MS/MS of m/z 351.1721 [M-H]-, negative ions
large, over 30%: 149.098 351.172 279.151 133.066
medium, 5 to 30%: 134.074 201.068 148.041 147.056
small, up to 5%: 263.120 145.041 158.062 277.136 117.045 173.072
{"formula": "C21H24N2O3", "precursor_ion": "C21H23N2O3-", "fragments": "279.151 C18H19N2O-; 201.068 C11H9N2O2-; 149.098 C10H13O-; 134.074 C9H10O-; 133.066 C9H9O-", "smiles": "CC(Oc1cccc(C(C)(C)C)c1)C(=O)Nc1cccc2c1CNC2=O", "instrument": "Bruker timsTOF Pro 2", "collision_energy": "stepped 20/40/60 eV", "ccs": "190.0"}
